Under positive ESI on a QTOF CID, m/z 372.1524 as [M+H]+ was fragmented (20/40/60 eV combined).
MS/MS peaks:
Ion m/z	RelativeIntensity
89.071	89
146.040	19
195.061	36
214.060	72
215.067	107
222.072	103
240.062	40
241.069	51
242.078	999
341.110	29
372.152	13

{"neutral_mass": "371.1445", "fragments": "242.078 C15H10F2N+, 241.069 C15H9F2N+, 89.071 C3H9N2O+", "formula": "C20H19F2N3O2", "smiles": "CNC(=O)CNC(=O)CCc1c(-c2ccc(F)cc2)[nH]c2ccc(F)cc12"}
